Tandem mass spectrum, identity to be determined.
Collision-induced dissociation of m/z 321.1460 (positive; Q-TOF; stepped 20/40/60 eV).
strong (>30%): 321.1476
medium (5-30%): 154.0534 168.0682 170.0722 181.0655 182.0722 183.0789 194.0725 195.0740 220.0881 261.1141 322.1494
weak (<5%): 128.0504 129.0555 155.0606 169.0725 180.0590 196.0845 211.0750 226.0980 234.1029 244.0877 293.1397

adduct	[M+H]+
precursor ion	C17H17N6O+
formula	C17H16N6O
smiles	COC1CN(c2c(C#N)cnc3ccccc23)CC1c1c[nH]nn1
